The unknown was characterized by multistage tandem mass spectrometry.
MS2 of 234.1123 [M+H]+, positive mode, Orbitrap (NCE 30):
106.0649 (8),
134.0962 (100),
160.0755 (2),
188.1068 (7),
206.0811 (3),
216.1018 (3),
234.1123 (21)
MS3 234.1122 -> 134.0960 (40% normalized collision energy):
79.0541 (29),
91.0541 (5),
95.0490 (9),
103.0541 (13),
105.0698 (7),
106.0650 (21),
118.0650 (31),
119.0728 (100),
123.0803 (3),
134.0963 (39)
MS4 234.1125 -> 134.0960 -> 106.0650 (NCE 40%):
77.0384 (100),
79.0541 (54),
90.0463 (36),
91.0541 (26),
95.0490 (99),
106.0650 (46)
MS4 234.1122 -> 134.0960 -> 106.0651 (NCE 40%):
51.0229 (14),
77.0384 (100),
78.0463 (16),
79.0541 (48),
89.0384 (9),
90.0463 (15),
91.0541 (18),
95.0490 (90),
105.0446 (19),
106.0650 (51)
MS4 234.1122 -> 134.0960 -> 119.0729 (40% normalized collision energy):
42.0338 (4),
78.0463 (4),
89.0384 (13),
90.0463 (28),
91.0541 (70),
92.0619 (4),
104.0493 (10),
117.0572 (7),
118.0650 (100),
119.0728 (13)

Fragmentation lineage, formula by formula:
C13H16NO3+ -(C4H4O3)-> C9H12N+ -(C2H4)-> C7H8N+
C13H16NO3+ -(C4H4O3)-> C9H12N+ -(C2H4)-> C7H8N+
C13H16NO3+ -(C4H4O3)-> C9H12N+ -(CH3)-> C8H9N+
Question: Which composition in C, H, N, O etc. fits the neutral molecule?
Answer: C13H15NO3
Question: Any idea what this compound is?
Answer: 1-(2-ethylphenyl)-5-oxopyrrolidine-3-carboxylic acid
Question: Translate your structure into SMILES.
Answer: CCc1ccccc1N1CC(C(=O)O)CC1=O
